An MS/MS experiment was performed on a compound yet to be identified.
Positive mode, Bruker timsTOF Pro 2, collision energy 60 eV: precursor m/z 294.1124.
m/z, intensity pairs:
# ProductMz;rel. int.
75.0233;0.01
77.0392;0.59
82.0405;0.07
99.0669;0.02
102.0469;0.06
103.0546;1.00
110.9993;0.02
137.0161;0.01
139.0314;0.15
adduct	[M+H]+
neutral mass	293.1043
precursor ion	C13H17ClN5O+
fragments	139.0314 C8H8Cl+; 103.0546 C8H7+; 77.0392 C6H5+
diagnostic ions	77.0392 = phenyl
formula	C13H16ClN5O
rdbe	8
groups	urea; benzene ring; aryl chloride
smiles	C(NC(=O)NC)c1cn(C(C)c2ccc(Cl)cc2)nn1
name	1-({1-[(1R)-1-(4-chlorophenyl)ethyl]-1H-1,2,3-triazol-4-yl}methyl)-3-methylurea
